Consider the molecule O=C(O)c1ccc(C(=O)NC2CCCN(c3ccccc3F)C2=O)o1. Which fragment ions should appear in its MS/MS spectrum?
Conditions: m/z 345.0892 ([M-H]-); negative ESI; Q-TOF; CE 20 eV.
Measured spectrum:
+++, above 30% of base peak: 301.100. ++, 5-30%: 213.068	233.075	301.092. +, below 5%: 134.063	257.107.
CCS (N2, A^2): 187.8
